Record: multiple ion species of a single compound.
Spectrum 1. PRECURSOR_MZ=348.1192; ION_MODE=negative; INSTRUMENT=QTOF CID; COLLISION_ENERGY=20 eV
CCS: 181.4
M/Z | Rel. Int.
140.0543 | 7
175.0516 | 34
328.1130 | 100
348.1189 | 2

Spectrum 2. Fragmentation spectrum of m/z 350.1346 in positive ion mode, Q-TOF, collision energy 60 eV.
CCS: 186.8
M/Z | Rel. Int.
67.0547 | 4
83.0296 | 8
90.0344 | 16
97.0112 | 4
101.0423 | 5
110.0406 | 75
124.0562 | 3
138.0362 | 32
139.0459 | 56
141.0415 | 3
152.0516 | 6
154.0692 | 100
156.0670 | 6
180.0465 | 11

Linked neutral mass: 349.1265 from 348.1192 as [M-H]-, 349.1273 from 350.1346 as [M+H]+
Molecular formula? C17H20FN3O2S
Peak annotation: from the [M-H]- precursor, 328.1130 C17H18N3O2S-; 175.0516 C9H7N2O2-; 140.0543 C7H10NS-
Any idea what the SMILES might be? CCc1nc(CCNC(=O)c2ccc(F)c(NC(C)=O)c2)sc1C
